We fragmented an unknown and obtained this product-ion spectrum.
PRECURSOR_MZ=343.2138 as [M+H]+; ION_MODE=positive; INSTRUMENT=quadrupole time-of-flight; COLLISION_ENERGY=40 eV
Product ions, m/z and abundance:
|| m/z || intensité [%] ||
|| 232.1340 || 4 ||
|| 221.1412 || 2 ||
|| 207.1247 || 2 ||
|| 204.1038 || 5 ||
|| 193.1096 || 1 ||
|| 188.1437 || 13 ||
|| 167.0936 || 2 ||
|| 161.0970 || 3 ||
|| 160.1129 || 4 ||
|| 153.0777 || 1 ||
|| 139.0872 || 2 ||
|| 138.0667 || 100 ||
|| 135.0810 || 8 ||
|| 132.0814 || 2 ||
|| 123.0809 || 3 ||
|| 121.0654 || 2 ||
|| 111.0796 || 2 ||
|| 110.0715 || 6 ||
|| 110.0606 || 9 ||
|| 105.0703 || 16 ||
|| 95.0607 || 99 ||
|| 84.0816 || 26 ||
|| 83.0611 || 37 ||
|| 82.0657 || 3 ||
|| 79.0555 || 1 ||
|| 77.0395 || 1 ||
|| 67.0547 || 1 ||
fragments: 138.0667 C6H8N3O+; 95.0607 C5H7N2+; 83.0611 C4H7N2+
diagnostic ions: 84.0816 = tetrahydropyridinium (piperidine type)
formula: C19H26N4O2
rdbe: 9
smiles: Cc1cccc(C)c1OC1CCN(C(=O)NCc2cnn(C)c2)CC1
